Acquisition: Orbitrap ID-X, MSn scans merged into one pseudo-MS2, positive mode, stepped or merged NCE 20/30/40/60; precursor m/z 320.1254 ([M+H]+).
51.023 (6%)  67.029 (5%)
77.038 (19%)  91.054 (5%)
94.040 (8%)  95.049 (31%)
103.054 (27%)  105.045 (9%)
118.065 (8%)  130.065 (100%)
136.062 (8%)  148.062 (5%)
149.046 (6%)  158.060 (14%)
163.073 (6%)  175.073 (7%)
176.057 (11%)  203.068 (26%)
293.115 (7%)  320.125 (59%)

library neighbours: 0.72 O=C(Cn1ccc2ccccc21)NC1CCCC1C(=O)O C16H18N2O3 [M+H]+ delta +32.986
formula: C16H13N7O
fragments: 203.068 C8H7N6O+, 158.060 C10H8NO+, 130.065 C9H8N+, 118.065 C8H8N+, 77.038 C6H5+
smiles: O=C(Cn1ccc2ccccc21)Nc1cc(-n2cncn2)ncn1
